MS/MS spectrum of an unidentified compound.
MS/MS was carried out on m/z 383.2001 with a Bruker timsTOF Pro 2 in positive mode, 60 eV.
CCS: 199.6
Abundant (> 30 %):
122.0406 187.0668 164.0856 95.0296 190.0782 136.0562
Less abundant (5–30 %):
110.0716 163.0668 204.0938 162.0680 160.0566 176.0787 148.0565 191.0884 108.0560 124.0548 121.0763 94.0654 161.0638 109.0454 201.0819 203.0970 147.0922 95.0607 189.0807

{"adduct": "[M+H]+", "neutral_mass": "382.1917", "diagnostic_ions": "109.0454 = fluorobenzyl", "formula": "C20H23FN6O", "rdbe": "12", "smiles": "c1(F)ccc(-n2ncc(NC3CCN(c4cnn(C)c4)C3=O)c2CCC)cc1"}
